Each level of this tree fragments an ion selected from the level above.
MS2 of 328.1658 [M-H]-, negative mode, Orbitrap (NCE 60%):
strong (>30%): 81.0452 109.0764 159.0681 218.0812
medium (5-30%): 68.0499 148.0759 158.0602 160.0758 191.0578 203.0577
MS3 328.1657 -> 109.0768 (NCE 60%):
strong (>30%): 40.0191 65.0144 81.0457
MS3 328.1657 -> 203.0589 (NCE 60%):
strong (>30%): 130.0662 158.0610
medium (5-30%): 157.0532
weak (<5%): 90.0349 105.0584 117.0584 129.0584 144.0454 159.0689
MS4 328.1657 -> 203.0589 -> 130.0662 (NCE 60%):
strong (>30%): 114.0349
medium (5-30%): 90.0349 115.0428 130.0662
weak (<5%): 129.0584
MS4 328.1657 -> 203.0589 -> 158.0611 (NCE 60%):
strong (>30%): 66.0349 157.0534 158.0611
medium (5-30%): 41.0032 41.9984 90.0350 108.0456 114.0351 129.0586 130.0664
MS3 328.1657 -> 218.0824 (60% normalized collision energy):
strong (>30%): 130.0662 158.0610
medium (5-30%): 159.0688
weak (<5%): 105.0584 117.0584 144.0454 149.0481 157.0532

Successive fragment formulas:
C18H22N3O3- -(C12H13NO3)-> C6H9N2-
C18H22N3O3- -(C7H13N2)-> C11H9NO3- -(C2HO3)-> C9H8N-
C18H22N3O3- -(C7H13N2)-> C11H9NO3- -(CHO2)-> C10H8NO-
C18H22N3O3- -(C6H10N2)-> C12H12NO3-
formula	C18H23N3O3
name	methyl 4-(1-ethyl-3-methyl-1H-pyrazol-4-yl)-2-methyl-5-oxo-1,4,5,6,7,8-hexahydro-3-quinolinecarboxylate
smiles	CCn1cc(C2C(C(=O)OC)=C(C)NC3=C2C(=O)CCC3)c(C)n1
